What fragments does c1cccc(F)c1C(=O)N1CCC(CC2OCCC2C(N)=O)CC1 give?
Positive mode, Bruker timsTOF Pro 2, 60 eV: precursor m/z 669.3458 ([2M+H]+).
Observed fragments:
#M/Z rel_int
204.0821 0.08
123.0244 1.00
